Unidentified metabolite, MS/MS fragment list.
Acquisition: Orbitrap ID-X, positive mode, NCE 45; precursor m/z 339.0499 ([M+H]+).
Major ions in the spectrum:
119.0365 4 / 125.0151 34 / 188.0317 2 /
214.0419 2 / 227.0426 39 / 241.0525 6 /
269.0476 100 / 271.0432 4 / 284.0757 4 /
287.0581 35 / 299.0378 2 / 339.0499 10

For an [M+H]+ ion, the uncharged species has mass 339.0499 - 1.0073 = 338.0426 Da.
For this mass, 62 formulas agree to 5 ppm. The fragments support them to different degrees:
C14H6F4N4O2 -0.2 ppm, 82%
C7H14F3N4O4PS +0.2 ppm, 85%
C9H12F2N6O2S2 -1.5 ppm, 83%
C15H10F3N2O2P -1.7 ppm, 85%
C16H10ClF3N2O -2.2 ppm, 84%
Although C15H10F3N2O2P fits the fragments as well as C16H10ClF3N2O does, the formula is C16H10ClF3N2O (-2.2 ppm, RDBE 11).
Assign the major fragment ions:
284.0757 C16H10F2N2O+, loss of ClFH
269.0476 C15H10ClN2O+, loss of CHF3
241.0525 C14H10ClN2+, loss of C2HF3O
227.0426 C10H6F3N2O+, loss of C6H5Cl
125.0151 C7H6Cl+, loss of C9H5F3N2O; chlorobenzyl
Parts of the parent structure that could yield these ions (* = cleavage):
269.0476 *C(=O)c1nc(Cc2ccc(Cl)cc2)n2ccccc12
241.0525 *c1nc(Cc2ccc(Cl)cc2)n2ccccc12
227.0426 *Cc1nc(C(=O)C(F)(F)F)c2ccccn12
125.0151 *Cc1ccc(Cl)cc1
With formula C16H10ClF3N2O, the structure that explains the spectrum is O=C(c1nc(Cc2ccc(Cl)cc2)n2ccccc12)C(F)(F)F.
